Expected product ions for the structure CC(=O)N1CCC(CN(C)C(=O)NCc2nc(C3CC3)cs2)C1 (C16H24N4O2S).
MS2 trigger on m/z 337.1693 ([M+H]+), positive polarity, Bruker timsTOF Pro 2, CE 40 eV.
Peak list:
m/z,Intensity [%],Annotation
138.0377,100,C7H8NS+
157.1343,25,C8H17N2O+
181.0433,23,C8H9N2OS+
84.0807,13,C5H10N+
115.1234,12,C6H15N2+
141.1029,12,C7H13N2O+
82.0652,11,C5H8N+
98.0184,8,
97.0109,6,
111.0267,6,
140.0327,5,
126.0912,4,C7H12NO+
